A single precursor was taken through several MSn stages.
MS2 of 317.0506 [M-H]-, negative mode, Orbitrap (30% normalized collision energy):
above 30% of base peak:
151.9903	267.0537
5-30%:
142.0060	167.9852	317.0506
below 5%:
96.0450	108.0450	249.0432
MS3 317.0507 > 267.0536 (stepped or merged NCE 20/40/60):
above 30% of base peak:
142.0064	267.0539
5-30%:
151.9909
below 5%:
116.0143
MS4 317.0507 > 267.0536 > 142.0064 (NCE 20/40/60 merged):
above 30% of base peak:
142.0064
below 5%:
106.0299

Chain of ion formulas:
C13H12ClF2N2O3- -(CF2)-> C12H12ClN2O3- -(C6H7NO2)-> C6H5ClNO-
FORMULA: C13H13ClF2N2O3
SMILES: O=C1CCCC(C(=O)Nc2ccc(Cl)cc2OC(F)F)N1
